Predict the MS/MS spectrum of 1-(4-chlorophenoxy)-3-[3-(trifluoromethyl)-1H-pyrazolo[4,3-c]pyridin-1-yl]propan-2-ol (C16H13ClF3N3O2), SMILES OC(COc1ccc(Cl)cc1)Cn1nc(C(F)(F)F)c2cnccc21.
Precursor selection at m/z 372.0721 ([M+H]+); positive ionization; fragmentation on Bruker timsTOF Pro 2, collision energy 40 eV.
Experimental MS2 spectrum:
mz,intensity,formula
132.056,7,C7H6N3+
176.082,6,C9H10N3O+
181.046,21,
188.044,92,C7H5F3N3+
200.044,100,C8H5F3N3+
201.051,79,
228.075,34,C10H9F3N3+
372.074,22,C16H14ClF3N3O2+
